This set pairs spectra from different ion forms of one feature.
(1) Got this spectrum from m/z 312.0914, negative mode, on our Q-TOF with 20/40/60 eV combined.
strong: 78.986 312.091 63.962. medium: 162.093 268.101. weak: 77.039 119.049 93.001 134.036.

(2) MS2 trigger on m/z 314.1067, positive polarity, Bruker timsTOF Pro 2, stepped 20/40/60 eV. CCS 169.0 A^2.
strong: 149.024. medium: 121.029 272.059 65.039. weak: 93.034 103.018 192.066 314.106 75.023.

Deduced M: 313.0987 from 312.0914 as [M-H]-, 313.0994 from 314.1067 as [M+H]+.
{"formula": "C14H19NO5S", "fragments": "from the [M-H]- precursor, 268.101 C13H18NO3S-; 162.093 C10H12NO-; 78.986 CH3O2S-; 77.039 C6H5-; 63.962 O2S-", "smiles": "c1(C(=O)N(CCS(C)(=O)=O)C(C)C)ccc(C(=O)O)cc1", "name": "4-[(2-methanesulfonylethyl)(propan-2-yl)carbamoyl]benzoic acid"}
